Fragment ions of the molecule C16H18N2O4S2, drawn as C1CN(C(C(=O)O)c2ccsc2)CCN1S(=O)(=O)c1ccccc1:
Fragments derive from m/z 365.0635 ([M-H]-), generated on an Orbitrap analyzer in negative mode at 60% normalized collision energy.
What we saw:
63.9619   46 "O2S-"; 64.9698   6 "HO2S-"; 93.0341   11; 97.0110   5; 123.0149   4 "C6H5NS-"; 124.0219   18 "C6H6NS-"; 138.0383   4 "C7H8NS-"; 141.0010   100 "C6H5O2S-"; 156.0125   4 "C6H6NO2S-"
